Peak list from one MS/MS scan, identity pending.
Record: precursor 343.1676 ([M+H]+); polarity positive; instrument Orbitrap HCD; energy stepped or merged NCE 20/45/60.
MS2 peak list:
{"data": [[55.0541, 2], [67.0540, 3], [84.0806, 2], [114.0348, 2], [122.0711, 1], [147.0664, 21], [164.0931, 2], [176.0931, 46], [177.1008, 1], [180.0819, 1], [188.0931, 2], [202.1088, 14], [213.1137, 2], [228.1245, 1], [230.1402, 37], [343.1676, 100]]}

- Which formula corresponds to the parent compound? C17H19FN6O
- Structure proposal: Cc1nc(N2CCC(COc3ccc(F)cn3)C2)c2cnn(C)c2n1
